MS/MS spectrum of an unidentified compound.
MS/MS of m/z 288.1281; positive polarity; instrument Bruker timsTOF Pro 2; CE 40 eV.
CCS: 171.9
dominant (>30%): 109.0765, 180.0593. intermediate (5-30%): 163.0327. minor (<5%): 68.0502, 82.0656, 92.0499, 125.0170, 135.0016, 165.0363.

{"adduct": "[M+H]+", "neutral_mass": "287.1205", "precursor_ion": "C14H18N5S+", "fragments": "180.0593 C8H10N3S+; 165.0363 C7H7N3S+; 163.0327 C8H7N2S+; 135.0016 C6H3N2S+; 109.0765 C6H9N2+", "formula": "C14H17N5S", "rdbe": "9", "groups": "aniline nitrogen, thiophene, pyrazole, pyrimidine", "smiles": "CCc1nc(NCc2[nH]nc(C)c2C)c2ccsc2n1"}
